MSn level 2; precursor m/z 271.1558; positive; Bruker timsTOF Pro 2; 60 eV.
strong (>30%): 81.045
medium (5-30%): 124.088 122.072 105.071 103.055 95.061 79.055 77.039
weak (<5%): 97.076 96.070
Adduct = [M+H]+
Formula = C15H18N4O
Groups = urea; benzene ring; imidazole
Smiles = CC(NC(=O)N1CCn2cncc2C1)c1ccccc1
Name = N-[(1R)-1-phenylethyl]-5H,6H,7H,8H-imidazo[1,5-a]pyrazine-7-carboxamide
